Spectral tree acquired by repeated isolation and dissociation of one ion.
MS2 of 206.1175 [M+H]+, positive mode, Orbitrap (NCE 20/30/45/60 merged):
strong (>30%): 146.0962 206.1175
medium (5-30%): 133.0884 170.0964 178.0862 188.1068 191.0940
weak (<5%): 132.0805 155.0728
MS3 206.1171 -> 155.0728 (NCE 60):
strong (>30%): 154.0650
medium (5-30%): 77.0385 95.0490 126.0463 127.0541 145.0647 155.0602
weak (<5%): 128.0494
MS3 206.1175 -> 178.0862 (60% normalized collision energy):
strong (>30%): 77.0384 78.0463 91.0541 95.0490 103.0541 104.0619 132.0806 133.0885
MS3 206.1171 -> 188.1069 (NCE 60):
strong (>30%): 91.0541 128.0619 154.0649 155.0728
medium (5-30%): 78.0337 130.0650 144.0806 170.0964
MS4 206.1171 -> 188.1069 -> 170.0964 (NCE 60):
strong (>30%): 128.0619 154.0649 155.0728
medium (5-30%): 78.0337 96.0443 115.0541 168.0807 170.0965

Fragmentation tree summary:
C12H16NO2+ -(CH7O2)-> C11H9N+
C12H16NO2+ -(C2H4)-> C10H12NO2+
C12H16NO2+ -(H2O)-> C12H14NO+ -(H2O)-> C12H12N+
formula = C12H15NO2
smiles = CN1CCCc2cc(CC(=O)O)ccc21
